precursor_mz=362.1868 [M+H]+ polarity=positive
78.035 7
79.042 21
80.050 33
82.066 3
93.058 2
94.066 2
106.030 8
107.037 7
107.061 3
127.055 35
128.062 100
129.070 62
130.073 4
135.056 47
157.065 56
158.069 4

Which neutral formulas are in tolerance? C22H23N3O2 (+1.4 ppm), C19H24FN3O3 (-1.8 ppm), C12H30ClFN5O2P (-4.0 ppm), C12H26F3N5O2S (+9.9 ppm); 59 CHNOPSFCl formulas within 10 ppm. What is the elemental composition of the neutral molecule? C22H23N3O2. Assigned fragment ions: 157.065 C11H9O+, 129.070 C10H9+, 128.062 C10H8+. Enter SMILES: O=C(NC1CCN(C(=O)c2ccncc2)CC1)c1ccc2c(c1)CCC=C2. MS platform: Bruker timsTOF Pro 2. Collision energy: 60 eV. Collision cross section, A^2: 200.8.
